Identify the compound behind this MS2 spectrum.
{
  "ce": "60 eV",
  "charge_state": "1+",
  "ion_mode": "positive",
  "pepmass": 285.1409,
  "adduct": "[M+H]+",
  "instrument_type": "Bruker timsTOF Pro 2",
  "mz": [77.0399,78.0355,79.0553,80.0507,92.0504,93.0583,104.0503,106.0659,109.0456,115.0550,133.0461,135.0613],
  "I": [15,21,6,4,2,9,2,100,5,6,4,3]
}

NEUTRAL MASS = 284.1325
PRECURSOR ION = C17H18FN2O+
FRAGMENTS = 133.0461 C9H6F+, 109.0456 C7H6F+
DIAGNOSTIC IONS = 109.0456 = fluorobenzyl
FORMULA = C17H17FN2O
RDBE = 10
GROUPS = amide; benzene ring; pyridine; aryl fluoride
SMILES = O=C(NCCc1cccnc1)C1(c2ccc(F)cc2)CC1
